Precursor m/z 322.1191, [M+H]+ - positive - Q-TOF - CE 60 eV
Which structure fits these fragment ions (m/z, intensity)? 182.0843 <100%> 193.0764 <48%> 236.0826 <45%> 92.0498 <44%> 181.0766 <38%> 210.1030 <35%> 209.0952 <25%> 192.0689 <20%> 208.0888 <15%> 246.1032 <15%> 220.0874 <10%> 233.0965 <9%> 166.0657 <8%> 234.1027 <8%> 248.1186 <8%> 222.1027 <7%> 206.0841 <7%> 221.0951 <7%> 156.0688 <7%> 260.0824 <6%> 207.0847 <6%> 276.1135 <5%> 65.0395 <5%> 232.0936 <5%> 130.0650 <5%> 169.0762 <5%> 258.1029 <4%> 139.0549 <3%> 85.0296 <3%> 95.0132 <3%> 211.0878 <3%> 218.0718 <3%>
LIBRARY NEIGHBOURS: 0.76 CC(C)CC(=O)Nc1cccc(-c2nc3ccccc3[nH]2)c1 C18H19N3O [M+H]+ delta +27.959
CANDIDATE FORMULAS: C18H15N3O3 (+1.5 ppm), C15H22ClF2NS (-3.5 ppm), C13H15F4N3O2 (+5.6 ppm); 53 CHNOPSFCl formulas within 10 ppm
FORMULA: C18H15N3O3
SMILES: O=C(O)C1CC1C(=O)Nc1cccc(-c2nc3ccccc3[nH]2)c1
